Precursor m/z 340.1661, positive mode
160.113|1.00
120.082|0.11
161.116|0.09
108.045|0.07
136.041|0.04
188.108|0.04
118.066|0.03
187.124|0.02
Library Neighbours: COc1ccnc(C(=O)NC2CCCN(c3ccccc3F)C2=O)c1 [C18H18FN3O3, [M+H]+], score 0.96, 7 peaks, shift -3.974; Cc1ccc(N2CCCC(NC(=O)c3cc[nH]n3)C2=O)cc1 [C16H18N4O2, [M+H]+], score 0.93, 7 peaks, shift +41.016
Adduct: [M+H]+
Candidate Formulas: C19H21N3O3 (+1.6 ppm), C17H26NO4P (-3.3 ppm), C14H19F2N7O (-9.1 ppm); 44 CHNOPSFCl formulas within 10 ppm
Formula: C19H21N3O3
Precursor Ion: C19H22N3O3+
Groups: amide; lactam; benzene ring
Smiles: Cc1ccc(N2CCCC(NC(=O)c3conc3C3CC3)C2=O)cc1
Name: 3-cyclopropyl-N-[1-(4-methylphenyl)-2-oxopiperidin-3-yl]-1,2-oxazole-4-carboxamide
Instrument: Bruker timsTOF Pro 2
Collision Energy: 40 eV
Ccs: 183.0
